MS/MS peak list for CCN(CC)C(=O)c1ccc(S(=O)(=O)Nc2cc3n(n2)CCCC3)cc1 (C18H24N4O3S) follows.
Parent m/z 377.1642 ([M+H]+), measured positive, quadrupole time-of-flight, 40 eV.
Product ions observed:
100.0763	2	C5H10NO+
109.0642	9
136.0875	75	C7H10N3+
137.0952	100
177.1156	6
238.0980	14
240.1141	9
311.1876	3
313.2031	5
377.1646	15	C18H25N4O3S+
CCS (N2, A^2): 199.2
